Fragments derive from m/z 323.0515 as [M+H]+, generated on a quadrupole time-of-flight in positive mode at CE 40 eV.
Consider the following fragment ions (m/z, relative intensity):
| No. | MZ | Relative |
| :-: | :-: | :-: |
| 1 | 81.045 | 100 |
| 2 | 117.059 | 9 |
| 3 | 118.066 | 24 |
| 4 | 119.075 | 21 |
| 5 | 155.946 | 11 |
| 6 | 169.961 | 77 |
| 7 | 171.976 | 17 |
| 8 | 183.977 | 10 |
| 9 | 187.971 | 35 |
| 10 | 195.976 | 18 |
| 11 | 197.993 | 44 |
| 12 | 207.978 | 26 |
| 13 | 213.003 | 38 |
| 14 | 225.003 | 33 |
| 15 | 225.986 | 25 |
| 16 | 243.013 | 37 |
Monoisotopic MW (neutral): 322.0429
Report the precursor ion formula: C13H16BrN4O+
For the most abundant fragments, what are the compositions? 243.013 C9H12BrN2O+; 213.003 C8H10BrN2+; 197.993 C8H9BrN+; 169.961 C6H5BrN+; 81.045 C4H5N2+
Which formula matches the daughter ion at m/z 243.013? C9H12BrN2O+
The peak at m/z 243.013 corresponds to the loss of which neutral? C4H4N2
Elemental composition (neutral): C13H15BrN4O
What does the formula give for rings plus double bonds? 8
Groups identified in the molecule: secondary amine; pyridine; pyrazole; aryl bromide
Proposed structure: Brc1cncc(C2OCCC2NCc2cc[nH]n2)c1
Name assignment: (2R,3S)-2-(5-bromopyridin-3-yl)-N-[(1H-pyrazol-3-yl)methyl]oxolan-3-amine
